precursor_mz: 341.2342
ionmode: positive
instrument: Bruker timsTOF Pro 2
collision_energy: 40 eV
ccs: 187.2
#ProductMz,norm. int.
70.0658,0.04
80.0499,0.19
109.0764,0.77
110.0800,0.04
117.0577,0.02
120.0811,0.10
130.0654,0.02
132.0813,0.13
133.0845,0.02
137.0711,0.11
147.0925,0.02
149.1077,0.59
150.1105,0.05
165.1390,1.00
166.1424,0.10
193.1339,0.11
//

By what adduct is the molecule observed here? [M+H]+. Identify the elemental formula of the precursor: C20H29N4O+. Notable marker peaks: 70.0658 = pyrrolinium (proline/pyrrolidine immonium). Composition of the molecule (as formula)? C20H28N4O. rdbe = 9. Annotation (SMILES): n1ccccc1C1CCCN1C(=O)Cc1c(C)nn(CC(C)C)c1C.
